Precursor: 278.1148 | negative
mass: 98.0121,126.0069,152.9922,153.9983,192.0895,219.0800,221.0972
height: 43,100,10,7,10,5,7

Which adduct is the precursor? [M-H]-
Formulas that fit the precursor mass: C13H17N3O4 (+0.6 ppm), C14H13N7 (-4.2 ppm), C14H18FN3S (+5.5 ppm), C13H17F4NO (-9.1 ppm); 17 CHNOPSFCl formulas within 10 ppm
Empirical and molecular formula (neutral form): C13H17N3O4
What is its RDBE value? 7
Best-matching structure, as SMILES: COc1c(C(=O)N2CC3CCCC3C2)[nH]c(=O)[nH]c1=O
Can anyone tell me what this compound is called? 6-[(3aR,6aS)-octahydrocyclopenta[c]pyrrole-2-carbonyl]-5-methoxy-1,2,3,4-tetrahydropyrimidine-2,4-dione
Instrument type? Bruker timsTOF Pro 2
Energy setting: 60 eV
CCS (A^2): 166.9
